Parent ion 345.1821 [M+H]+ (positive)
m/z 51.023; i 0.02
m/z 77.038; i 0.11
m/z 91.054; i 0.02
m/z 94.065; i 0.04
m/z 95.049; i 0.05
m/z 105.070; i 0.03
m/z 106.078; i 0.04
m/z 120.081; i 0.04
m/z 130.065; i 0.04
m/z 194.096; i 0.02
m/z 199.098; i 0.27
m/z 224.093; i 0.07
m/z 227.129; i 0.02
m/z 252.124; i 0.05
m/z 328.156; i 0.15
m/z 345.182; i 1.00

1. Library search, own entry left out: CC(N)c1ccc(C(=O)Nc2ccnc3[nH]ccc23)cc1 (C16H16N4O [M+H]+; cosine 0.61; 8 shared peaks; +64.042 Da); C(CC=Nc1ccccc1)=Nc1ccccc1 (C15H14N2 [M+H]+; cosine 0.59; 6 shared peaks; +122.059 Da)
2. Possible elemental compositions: C20H20N6 (-0.4 ppm), C16H31ClF2OS (-1.2 ppm), C13H26F2N2O6 (-3.1 ppm); 27 CHNOPSFCl formulas within 5 ppm
3. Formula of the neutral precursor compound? C20H20N6
4. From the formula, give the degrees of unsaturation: 14
5. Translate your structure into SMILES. Cc1ccc(Nc2nc(Nc3ccccc3)c3cnn(C)c3n2)cc1C
6. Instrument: Orbitrap ID-X, MSn scans merged into one pseudo-MS2
7. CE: NCE 15/20/40/60 merged
